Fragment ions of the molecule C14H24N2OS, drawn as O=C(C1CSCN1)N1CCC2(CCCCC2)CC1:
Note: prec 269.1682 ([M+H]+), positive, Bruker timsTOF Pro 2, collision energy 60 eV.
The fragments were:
67.055; 2% C5H7+ / 79.055; 2% C6H7+ / 81.070; 8% C6H9+ / 88.022; 100% C3H6NS+ / 95.086; 4% C7H11+ / 109.102; 4% C8H13+ / 154.160; 26% C10H20N+ / 166.159; 16% C11H20N+
